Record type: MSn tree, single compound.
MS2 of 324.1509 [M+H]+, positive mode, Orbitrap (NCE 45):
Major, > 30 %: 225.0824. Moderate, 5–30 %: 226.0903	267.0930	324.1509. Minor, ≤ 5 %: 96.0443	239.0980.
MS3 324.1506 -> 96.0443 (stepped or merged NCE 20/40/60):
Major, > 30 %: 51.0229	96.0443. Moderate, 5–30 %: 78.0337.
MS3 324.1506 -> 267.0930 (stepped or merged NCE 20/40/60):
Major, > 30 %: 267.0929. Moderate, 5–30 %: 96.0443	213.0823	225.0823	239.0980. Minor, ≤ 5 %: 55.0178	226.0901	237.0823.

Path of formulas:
C19H19FN3O+ -(C14H13FN2)-> C5H6NO+
C19H19FN3O+ -(C3H7N)-> C16H12FN2O+
{"formula": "C19H18FN3O", "smiles": "O=C(CCc1c(-c2ccc(F)cc2)nc2ccccn12)NC1CC1"}
